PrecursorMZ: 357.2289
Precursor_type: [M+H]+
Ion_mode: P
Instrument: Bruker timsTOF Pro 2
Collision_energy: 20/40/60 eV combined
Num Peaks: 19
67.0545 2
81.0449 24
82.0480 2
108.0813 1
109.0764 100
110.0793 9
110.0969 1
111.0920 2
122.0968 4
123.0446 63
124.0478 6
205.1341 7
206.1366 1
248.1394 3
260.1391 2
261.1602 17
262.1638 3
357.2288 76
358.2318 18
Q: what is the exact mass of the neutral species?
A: 356.2212
Q: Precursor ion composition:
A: C20H29N4O2+
Q: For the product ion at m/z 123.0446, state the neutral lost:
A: C13H22N4
Q: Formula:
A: C20H28N4O2
Q: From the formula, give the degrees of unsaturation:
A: 9
Q: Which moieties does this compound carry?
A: amide, secondary amine, piperidine, furan, imidazole
Q: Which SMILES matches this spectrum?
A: CCn1ccnc1CN(C(=O)c1oc(C)cc1C)C1CC12CCNCC2
Q: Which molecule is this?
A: N-{6-azaspiro[2.5]octan-1-yl}-N-[(1-ethyl-1H-imidazol-2-yl)methyl]-3,5-dimethylfuran-2-carboxamide
